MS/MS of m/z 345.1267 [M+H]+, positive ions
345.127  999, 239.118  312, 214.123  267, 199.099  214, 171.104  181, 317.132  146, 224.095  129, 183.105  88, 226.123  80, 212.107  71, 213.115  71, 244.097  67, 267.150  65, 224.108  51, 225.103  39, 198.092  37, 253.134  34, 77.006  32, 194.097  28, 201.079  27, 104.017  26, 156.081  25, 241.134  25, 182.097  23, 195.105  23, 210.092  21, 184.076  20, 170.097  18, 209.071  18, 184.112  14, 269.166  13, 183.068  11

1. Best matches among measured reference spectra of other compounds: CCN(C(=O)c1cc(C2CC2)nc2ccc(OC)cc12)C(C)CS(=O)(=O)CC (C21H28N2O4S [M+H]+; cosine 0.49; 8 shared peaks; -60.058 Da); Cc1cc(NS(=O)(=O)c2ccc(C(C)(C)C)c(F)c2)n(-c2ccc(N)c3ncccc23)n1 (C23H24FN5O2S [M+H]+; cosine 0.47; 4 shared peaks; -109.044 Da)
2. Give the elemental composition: C18H20N2O3S
3. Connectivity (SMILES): COc1ccc2nc(C3CC3)cc(C(=O)N3CC[S+]([O-])CC3)c2c1
4. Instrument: Orbitrap ID-X, MSn scans merged into one pseudo-MS2
5. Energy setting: stepped or merged NCE 15/20/40/45/60
